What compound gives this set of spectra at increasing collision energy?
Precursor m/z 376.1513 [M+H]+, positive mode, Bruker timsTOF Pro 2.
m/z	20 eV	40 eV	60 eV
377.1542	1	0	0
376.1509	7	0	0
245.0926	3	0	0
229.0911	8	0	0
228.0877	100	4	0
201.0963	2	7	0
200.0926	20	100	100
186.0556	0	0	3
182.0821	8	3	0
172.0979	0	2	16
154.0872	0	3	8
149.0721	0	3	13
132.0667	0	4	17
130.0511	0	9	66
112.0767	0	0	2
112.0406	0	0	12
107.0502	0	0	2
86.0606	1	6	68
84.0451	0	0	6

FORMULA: C18H21N3O6
SMILES: C(CCc1nc(-c2ccc(OC)cc2)no1)C(=O)N1CCOC(C(=O)O)C1
